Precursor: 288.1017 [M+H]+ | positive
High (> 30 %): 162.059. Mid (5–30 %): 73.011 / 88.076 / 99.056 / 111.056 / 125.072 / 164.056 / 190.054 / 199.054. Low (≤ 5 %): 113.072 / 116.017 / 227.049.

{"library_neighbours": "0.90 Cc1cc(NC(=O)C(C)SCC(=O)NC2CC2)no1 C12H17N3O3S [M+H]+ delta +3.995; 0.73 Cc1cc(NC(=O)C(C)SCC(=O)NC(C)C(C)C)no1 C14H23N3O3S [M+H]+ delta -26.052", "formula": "C11H17N3O4S", "precursor_ion": "C11H18N3O4S+", "fragments": "199.054 C8H11N2O2S+; 190.054 C7H12NO3S+; 162.059 C6H12NO2S+; 125.072 C6H9N2O+; 116.017 C4H6NOS+; 111.056 C5H7N2O+; 99.056 C4H7N2O+; 73.011 C3H5S+", "smiles": "CC(SCC(=O)N(C)OC)C(=O)Nc1cc(C)on1", "name": "2-({[methoxy(methyl)carbamoyl]methyl}sulfanyl)-N-(5-methyl-1,2-oxazol-3-yl)propanamide", "instrument": "Bruker timsTOF Pro 2", "collision_energy": "stepped 20/40/60 eV", "ccs": "161.1"}
